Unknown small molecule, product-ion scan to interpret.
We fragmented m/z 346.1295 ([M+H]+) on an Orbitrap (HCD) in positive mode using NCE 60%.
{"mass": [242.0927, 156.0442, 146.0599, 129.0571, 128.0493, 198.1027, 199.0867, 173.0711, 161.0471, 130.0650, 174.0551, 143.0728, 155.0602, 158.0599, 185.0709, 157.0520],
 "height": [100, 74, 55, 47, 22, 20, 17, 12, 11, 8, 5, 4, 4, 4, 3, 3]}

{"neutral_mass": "345.1226", "precursor_ion": "C19H16N5O2+", "fragments": "199.0867 C12H11N2O+, 173.0711 C10H9N2O+, 158.0599 C10H8NO+, 156.0442 C10H6NO+, 155.0602 C10H7N2+, 130.0650 C9H8N+, 129.0571 C9H7N+, 128.0493 C9H6N+", "formula": "C19H15N5O2", "rdbe": "15", "groups": "amide, benzene ring, pyridine", "smiles": "O=C(NCCn1nnc2ccccc2c1=O)c1ccc2ncccc2c1"}
